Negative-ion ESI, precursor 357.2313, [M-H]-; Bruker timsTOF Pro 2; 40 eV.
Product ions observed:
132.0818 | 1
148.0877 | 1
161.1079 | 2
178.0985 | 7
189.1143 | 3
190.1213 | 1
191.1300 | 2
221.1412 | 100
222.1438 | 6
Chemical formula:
C20H30N4O2
functional_groups:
amide, methoxy, pyrrolidine
Structure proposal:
COCc1n[nH]c(C2CN(C(=O)C=C3CCC(C)CC3)CC2C2CC2)n1
